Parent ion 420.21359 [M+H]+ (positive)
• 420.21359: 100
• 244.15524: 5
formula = C22H25N7O2
fragments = 244.15524 C13H18N5+
smiles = COc1ccc2c(=O)n(CC3CCN(c4c(C)c(C)nc5ncnn45)CC3)cnc2c1
instrument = Orbitrap ID-X
collision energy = NCE 20
